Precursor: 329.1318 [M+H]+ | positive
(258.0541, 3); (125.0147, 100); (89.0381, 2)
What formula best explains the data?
C18H20N2O2S
Number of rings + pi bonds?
10
Output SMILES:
S=C(NCC1CCCO1)Nc1ccc(Oc2ccccc2)cc1
MS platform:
Orbitrap ID-X
Collision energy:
NCE 60%
